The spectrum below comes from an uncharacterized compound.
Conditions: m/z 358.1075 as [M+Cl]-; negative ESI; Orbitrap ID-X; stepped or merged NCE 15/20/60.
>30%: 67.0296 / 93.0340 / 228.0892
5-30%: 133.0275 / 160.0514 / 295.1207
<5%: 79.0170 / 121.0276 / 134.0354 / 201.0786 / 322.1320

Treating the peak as [M+Cl]- leaves a neutral of 358.1075 - 34.9694 = 323.1381 Da.
There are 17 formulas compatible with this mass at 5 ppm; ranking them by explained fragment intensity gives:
C17H17N5O2 -0.4 ppm, 100%
C9H19ClFN9O -1.3 ppm, 94%
C9H21N7O4S +1.6 ppm, 88%
C17H25NOS2 +1.1 ppm, 72%
Most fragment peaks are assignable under C17H17N5O2, so it is kept (-0.4 ppm, RDBE 12).
Fragment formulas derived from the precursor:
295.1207 C16H15N4O2-, loss of CH2ClN
228.0892 C11H10N5O-, loss of C6H7ClO
160.0514 C8H6N3O-, loss of C9H11ClN2O
93.0340 C6H5O-, loss of C11H12ClN5O
67.0296 C3H3N2-, loss of C14H14ClN3O2
Final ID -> N#Cc1nc(COc2ccccc2)oc1NCCCn1ccnc1 | C17H17N5O2
